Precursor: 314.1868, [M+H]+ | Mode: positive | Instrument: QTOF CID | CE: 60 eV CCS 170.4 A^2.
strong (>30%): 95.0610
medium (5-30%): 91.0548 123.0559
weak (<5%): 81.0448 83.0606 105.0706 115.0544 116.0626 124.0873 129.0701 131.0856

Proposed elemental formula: C18H23N3O2
Canonical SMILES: CN(Cc1nccn1C)C(=O)COc1ccc2c(c1)CCCC2
